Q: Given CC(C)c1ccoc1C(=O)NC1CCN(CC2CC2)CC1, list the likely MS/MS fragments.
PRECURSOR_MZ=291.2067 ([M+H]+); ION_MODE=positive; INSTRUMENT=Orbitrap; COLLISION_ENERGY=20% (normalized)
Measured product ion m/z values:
[291.207   100, 138.127   17, 237.160   3, 84.080   2]
